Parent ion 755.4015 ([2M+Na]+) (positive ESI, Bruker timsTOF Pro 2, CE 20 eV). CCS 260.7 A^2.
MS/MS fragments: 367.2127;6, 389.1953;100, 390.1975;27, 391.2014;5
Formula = C21H26N4O2
